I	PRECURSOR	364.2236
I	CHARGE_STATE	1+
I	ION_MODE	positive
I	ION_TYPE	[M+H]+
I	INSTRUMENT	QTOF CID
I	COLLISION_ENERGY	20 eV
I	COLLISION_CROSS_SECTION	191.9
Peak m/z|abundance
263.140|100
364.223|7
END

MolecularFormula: C19H29N3O4. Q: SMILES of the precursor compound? Cc1cn(C)c(CC(=O)N2CCC(C)(O)C2)c1C(=O)N1CCC(C)(O)C1.
